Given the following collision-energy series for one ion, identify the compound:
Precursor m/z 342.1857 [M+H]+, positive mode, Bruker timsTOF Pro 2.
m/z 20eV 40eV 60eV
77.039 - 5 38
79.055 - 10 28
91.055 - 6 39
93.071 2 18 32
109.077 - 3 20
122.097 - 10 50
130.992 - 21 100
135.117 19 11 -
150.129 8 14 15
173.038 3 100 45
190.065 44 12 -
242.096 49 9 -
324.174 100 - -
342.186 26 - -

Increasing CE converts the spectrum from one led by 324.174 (C16H26N3O2S+) to one led by 130.992 (C3H3N2O2S+).
{"formula": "C16H27N3O3S", "name": "2-(1-{[1-(propan-2-yl)-1H-imidazol-4-yl]sulfonyl}pyrrolidin-2-yl)cyclohexan-1-ol", "smiles": "CC(C)n1cnc(S(=O)(=O)N2CCCC2C2CCCCC2O)c1"}
